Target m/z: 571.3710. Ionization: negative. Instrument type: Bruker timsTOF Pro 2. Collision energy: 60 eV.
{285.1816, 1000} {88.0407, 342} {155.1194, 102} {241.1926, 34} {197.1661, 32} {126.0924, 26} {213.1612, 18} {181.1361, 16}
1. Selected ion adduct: [2M-H]-
2. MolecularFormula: C14H26N2O4
3. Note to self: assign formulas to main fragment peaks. 285.1816 C14H25N2O4-; 241.1926 C13H25N2O2-; 197.1661 C11H21N2O-; 155.1194 C8H15N2O-; 88.0407 C3H6NO2-
4. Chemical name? (2S)-2-[2-(2,6-dimethylmorpholin-4-yl)-3-methylbutanamido]propanoic acid
5. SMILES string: CC1CN(C(C(=O)NC(C)C(=O)O)C(C)C)CC(C)O1
